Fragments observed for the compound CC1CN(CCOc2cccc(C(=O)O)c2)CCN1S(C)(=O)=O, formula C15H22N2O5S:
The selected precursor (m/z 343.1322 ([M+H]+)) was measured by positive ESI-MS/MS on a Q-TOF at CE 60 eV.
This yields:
70.066:0.51 C4H8N+
72.082:0.16 C4H10N+
77.039:0.24 C6H5+
82.066:0.15 C5H8N+
83.061:0.10
84.081:0.27 C5H10N+
85.077:0.09
91.055:0.35 C7H7+
93.070:0.19 C7H9+
96.081:0.06 C6H10N+
97.077:0.13 C5H9N2+
98.084:1.00 C5H10N2+
103.055:0.25 C8H7+
111.092:0.14 C6H11N2+
113.108:0.80 C6H13N2+
119.050:0.19 C8H7O+
121.029:0.12 C7H5O2+
121.065:0.35 C8H9O+
147.044:0.35 C9H7O2+
208.097:0.48 C11H14NO3+
